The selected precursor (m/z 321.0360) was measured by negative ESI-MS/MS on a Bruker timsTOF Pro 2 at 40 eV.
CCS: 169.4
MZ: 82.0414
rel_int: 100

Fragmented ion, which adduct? [M-H]-
Top-ranked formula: C13H15BrN4O
For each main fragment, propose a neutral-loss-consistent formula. 82.0414 C3H4N3-
Give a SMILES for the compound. Cc1ccc(Br)cc1C(=O)NCCn1cnnc1C
